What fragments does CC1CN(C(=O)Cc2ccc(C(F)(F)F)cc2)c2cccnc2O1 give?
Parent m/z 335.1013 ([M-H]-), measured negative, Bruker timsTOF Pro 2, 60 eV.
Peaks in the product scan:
145.0097 = 100 / 185.0223 = 87 / 108.0331 = 87 / 165.0160 = 79 / 137.0207 = 57 / 117.0151 = 28 / 157.0273 = 28 / 97.0090 = 20 /
149.0722 = 12 / 147.0571 = 5
Collision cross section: 177.1
